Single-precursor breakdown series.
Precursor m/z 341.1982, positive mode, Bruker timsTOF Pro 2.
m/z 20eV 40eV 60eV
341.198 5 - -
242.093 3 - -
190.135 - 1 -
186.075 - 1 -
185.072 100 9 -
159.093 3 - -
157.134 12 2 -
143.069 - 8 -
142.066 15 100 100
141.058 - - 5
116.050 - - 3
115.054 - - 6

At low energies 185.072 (C11H9N2O+) dominates the spectrum; 142.066 (C10H8N+) does so at high energies.
Adduct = [M+H]+
Formula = C19H24N4O2
Smiles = O=C(CNC(=O)NCc1cccc2cccnc12)NC1CCCCC1
Name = N-cyclohexyl-2-({[(quinolin-8-yl)methyl]carbamoyl}amino)acetamide
